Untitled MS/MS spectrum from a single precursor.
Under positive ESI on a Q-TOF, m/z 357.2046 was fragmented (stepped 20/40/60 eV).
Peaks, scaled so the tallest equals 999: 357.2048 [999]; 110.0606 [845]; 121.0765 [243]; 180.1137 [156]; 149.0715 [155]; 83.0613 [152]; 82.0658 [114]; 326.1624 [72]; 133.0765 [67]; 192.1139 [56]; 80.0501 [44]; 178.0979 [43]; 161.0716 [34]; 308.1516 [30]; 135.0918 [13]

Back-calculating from [M+H]+, 357.2046 - 1.0073 yields a neutral mass of 356.1973 Da.
10 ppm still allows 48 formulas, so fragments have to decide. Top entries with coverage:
C15H25FN6O3 +0.3 ppm, 82%
C16H29N4O3P -1.1 ppm, 82%
C18H24N6O2 +3.5 ppm, 85%
Top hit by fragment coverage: C18H24N6O2 [+3.5 ppm, RDBE 10]
Reading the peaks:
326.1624 C17H20N5O2+, loss of methylamine (CH5N)
192.1139 C10H14N3O+, loss of C8H11N3O
180.1137 C9H14N3O+, loss of C9H11N3O
149.0715 C8H9N2O+, loss of C10H16N4O
133.0765 C8H9N2+, loss of C10H16N4O2
121.0765 C7H9N2+, loss of C11H16N4O2
110.0606 C6H8NO+, loss of C12H17N5O
83.0613 C4H7N2+, loss of C14H18N4O2
82.0658 C5H8N+, loss of C13H17N5O2
The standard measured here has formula C18H24N6O2 and structure Cc1nc(C)c(C(=O)NCC2CC(=O)N(C)C2c2nccn2C)nc1C.
